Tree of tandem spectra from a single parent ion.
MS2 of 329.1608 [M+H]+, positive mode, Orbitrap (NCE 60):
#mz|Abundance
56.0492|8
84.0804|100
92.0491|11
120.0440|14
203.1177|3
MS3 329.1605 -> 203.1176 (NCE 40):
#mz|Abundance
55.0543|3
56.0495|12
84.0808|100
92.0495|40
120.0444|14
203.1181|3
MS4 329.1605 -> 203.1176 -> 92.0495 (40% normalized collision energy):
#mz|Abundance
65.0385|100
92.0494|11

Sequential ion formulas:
C17H21N4O3+ -(C5H6N2O2)-> C12H15N2O+ -(C6H9NO)-> C6H6N+
FORMULA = C17H20N4O3
SMILES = COc1nccnc1OC1CCCN(C(=O)Cc2cccnc2)C1
